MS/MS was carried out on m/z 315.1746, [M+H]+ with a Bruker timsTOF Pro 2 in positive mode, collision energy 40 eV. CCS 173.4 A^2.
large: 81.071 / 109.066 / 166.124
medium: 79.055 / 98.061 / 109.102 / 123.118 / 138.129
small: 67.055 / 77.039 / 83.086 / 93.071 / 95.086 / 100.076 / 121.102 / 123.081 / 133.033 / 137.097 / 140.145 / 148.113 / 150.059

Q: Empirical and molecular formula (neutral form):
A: C15H26N2O3S
Q: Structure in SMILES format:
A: CC1CN(C(=O)NCC2CCCS2(=O)=O)C2CCCCC12
